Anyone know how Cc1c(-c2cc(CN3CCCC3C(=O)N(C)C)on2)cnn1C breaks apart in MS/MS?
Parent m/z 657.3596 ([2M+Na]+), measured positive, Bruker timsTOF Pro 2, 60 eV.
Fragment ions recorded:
large, > 30 %: [340.1744 [C16H23N5NaO2+]]
medium, 5–30 %: [163.0842 [C7H12N2NaO+] 177.0996 [C8H14N2NaO+]]
small, ≤ 5 %: [95.0361 267.1218 [C13H16N4NaO+]]
CCS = 245.9
